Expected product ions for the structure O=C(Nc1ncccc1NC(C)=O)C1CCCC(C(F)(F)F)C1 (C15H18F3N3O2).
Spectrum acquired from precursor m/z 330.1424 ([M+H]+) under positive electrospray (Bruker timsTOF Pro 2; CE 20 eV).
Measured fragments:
152.083;100, 330.143;92, 288.132;39, 151.073;28, 131.067;11, 110.072;10, 134.072;3, 179.068;3, 270.122;2
CCS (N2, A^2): 173.3
